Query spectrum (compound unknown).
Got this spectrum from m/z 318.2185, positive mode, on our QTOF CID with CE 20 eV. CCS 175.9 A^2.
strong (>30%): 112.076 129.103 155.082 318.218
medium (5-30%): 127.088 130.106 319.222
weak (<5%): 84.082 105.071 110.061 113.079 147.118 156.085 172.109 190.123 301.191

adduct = [M+H]+
formula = C18H27N3O2
smiles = Cc1cccc(C(C)(C)CNC(=O)N2CCC(C(N)=O)CC2)c1
